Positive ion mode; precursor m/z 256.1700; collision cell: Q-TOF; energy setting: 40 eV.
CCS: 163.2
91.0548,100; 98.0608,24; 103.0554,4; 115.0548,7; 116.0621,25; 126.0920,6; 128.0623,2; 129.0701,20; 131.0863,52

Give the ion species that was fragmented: [M+H-CH3OH]+
Calculate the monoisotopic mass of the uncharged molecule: 287.1885
Elemental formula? C18H25NO2
Annotate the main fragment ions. 131.0863 C10H11+; 129.0701 C10H9+; 116.0621 C9H8+; 98.0608 C5H8NO+; 91.0548 C7H7+
List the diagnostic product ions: 91.0548 = benzyl/tropylium
Structural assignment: COCCC1(C(=O)NCC2CC2c2ccccc2)CCC1
